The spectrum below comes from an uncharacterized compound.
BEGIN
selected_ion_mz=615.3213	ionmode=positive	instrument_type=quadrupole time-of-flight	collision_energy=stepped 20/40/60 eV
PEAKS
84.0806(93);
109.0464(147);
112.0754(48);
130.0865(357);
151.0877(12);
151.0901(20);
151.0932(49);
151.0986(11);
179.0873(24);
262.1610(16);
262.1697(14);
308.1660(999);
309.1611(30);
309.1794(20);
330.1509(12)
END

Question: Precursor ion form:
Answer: [2M+H]+
Question: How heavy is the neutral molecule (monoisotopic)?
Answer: 307.1584
Question: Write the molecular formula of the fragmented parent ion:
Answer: C34H45F2N2O6+
Question: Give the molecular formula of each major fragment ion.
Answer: 308.1660 C17H23FNO3+, 130.0865 C6H12NO2+, 84.0806 C5H10N+
Question: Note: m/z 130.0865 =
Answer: C6H12NO2+
Question: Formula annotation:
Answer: C17H22FNO3
Question: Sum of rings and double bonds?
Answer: 7
Question: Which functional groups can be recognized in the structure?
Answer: carboxylic acid; amide; benzene ring; pyrrolidine; aryl fluoride
Question: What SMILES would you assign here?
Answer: CC(CCc1ccccc1F)C(=O)N1CCC(C)(C(=O)O)C1
